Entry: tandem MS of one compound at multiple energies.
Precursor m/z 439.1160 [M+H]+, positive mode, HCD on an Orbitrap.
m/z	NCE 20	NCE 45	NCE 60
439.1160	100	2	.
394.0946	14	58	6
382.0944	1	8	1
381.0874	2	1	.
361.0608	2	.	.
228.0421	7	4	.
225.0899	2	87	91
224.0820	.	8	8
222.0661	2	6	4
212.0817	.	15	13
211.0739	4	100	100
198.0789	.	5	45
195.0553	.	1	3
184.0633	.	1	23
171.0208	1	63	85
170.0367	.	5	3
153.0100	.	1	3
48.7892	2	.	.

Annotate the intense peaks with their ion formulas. 394.0946 C21H17ClN3O3+; 212.0817 C12H10N3O+; 171.0208 C8H8ClO2+
Top-ranked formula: C22H19ClN4O4
Assigned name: 2-{2-chloro-6-methoxy-4-[(3-[1,3]oxazolo[4,5-b]pyridin-2-ylanilino)methyl]phenoxy}acetamide
Best-matching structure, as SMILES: c1ccc(NCc2cc(Cl)c(OCC(N)=O)c(OC)c2)cc1-c1nc2ncccc2o1
